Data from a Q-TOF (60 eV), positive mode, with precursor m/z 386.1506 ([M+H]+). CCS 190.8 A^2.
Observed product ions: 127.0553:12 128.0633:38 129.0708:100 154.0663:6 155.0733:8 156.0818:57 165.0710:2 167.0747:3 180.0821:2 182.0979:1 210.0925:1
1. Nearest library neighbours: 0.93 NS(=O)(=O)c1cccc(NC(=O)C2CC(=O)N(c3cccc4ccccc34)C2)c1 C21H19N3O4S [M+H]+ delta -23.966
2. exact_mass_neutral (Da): 385.1426
3. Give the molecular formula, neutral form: C23H19N3O3
4. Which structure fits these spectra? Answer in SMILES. O=C1CN(C(=O)C2CC(=O)N(c3cccc4ccccc34)C2)c2ccccc2N1
